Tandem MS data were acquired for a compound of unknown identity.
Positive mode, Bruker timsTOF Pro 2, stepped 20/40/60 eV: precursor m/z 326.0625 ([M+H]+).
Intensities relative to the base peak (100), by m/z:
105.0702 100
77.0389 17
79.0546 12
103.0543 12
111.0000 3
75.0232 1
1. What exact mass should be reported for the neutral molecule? 325.0539
2. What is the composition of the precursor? C15H17ClNO3S+
3. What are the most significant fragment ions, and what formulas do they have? 111.0000 C6H4Cl+, 105.0702 C8H9+, 103.0543 C8H7+, 79.0546 C6H7+, 77.0389 C6H5+
4. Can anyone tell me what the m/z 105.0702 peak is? C8H9+
5. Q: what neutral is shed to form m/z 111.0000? C9H13NO3S
6. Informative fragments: 77.0389 = phenyl
7. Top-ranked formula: C15H16ClNO3S
8. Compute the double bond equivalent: 8
9. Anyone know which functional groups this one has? methoxy; sulfonamide; benzene ring; aryl chloride
10. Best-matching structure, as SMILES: c1ccccc1CCNS(=O)(=O)c1cc(Cl)ccc1OC
